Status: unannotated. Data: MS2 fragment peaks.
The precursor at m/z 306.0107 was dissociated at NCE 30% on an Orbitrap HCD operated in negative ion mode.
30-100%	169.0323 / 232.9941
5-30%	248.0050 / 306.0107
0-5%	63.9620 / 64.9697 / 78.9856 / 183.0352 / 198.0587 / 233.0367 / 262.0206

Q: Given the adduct [M-H]-, what is the neutral mass? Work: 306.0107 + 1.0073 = 307.0180 Da.
Mass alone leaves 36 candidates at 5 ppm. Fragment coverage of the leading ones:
C12H10N3O3PS -0.2 ppm, 98%
C13H10ClN3O2S -0.8 ppm, 98%
C10H13NO6S2 -1.5 ppm, 100%
C8H7F2N5O4S -2.3 ppm, 100%
Rather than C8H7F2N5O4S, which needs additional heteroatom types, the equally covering C10H13NO6S2 is selected (-1.5 ppm, RDBE 5).
Going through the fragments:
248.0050 C8H10NO4S2-, loss of C2H2O2
232.9941 C8H9O4S2-, loss of C2H3NO2
169.0323 C8H9O2S-, loss of C2H3NO4S
78.9856 CH3O2S-, loss of C9H9NO4S
Annotated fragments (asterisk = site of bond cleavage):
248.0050 *NS(=O)(=O)c1cc(S(C)(=O)=O)ccc1C
232.9941 *S(=O)(=O)c1cc(S(C)(=O)=O)ccc1C
169.0323 *c1cc(S(C)(=O)=O)ccc1C
78.9856 *S(C)(=O)=O
Annotation: Cc1ccc(S(C)(=O)=O)cc1S(=O)(=O)NCC(=O)O, C10H13NO6S2
